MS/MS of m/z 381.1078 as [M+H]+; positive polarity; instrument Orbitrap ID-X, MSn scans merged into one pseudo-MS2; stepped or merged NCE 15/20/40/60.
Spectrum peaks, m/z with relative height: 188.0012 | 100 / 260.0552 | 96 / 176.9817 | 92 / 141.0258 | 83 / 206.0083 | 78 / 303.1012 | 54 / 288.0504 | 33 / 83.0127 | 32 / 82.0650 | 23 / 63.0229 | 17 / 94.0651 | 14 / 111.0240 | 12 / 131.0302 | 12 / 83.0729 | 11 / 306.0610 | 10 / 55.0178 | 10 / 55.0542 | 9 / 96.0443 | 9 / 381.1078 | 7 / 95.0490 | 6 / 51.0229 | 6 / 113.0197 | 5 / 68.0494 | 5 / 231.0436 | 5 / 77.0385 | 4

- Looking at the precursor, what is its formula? C18H19F2N2O3S+
- Product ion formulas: 288.0504 C12H12F2NO3S+; 260.0552 C11H12F2NO2S+; 206.0083 C7H6F2NO2S+; 176.9817 C6H3F2O2S+; 82.0650 C5H8N+
- Determine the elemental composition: C18H18F2N2O3S
- Structure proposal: O=C(Nc1ccccc1)C1CCN(S(=O)(=O)c2cccc(F)c2F)CC1
